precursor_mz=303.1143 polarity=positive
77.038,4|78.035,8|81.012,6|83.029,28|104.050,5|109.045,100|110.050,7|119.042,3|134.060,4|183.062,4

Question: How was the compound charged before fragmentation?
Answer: [M+H]+
Question: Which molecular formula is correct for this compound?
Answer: C16H15FN2O3
Question: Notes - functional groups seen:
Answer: amide, methoxy, benzene ring, aryl fluoride
Question: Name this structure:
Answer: N'-[(4-fluorophenyl)methyl]-N-(4-methoxyphenyl)ethanediamide
Question: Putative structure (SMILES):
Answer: COc1ccc(NC(=O)C(=O)NCc2ccc(F)cc2)cc1
Question: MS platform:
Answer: Bruker timsTOF Pro 2
Question: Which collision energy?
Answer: 60 eV
Question: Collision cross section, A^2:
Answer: 165.6
